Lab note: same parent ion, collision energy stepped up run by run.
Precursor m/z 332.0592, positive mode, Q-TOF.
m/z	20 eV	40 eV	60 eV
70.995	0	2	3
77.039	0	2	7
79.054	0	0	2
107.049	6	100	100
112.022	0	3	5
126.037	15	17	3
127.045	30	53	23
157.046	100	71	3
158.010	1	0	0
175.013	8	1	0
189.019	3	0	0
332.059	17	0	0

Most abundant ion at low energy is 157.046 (C8H7F2O+); at high energy it is 107.049 (C7H7O+).
Which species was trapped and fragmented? [M+H]+
Identify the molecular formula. C14H15F2NO2S2
Output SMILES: CCc1nc(CS(=O)Cc2ccc(OC(F)F)cc2)cs1
